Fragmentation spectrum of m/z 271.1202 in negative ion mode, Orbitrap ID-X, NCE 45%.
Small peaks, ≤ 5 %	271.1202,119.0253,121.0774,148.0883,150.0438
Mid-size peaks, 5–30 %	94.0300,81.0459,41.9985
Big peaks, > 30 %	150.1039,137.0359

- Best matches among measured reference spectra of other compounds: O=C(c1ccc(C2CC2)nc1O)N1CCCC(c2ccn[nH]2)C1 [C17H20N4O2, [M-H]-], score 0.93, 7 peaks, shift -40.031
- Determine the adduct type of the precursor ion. [M-H]-
- Which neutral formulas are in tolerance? C14H16N4O2 (+0.6 ppm), C10H21FO7 (+1.3 ppm), C11H20ClF3N2 (+2.8 ppm), C8H22Cl2N6 (-3.0 ppm), C9H17ClN8 (+3.7 ppm); 9 CHNOPSFCl formulas within 5 ppm
- Composition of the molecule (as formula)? C14H16N4O2
- Determine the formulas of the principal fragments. 150.1039 C8H12N3-; 137.0359 C6H5N2O2-; 121.0774 C7H9N2-; 119.0253 C6H3N2O-; 94.0300 C5H4NO-; 81.0459 C4H5N2-; 41.9985 CNO-
- Do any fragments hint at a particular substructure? 41.9985 = cyanate
- SMILES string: [nH]1cccc(C(=O)N2CCCC(c3ccn[nH]3)C2)c1=O
